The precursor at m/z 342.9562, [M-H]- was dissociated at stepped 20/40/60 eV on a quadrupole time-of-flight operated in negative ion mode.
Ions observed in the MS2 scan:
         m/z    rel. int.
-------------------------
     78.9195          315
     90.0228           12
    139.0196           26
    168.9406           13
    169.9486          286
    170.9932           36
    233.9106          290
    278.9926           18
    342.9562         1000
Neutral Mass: 343.9630
Precursor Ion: C12H9BrFN2O2S-
Formula: C12H10BrFN2O2S
Rdbe: 8
Groups: aniline nitrogen; sulfonamide; benzene ring; pyridine; aryl fluoride; aryl bromide
Smiles: O=S(=O)(Cc1cccc(F)c1)Nc1ccc(Br)cn1
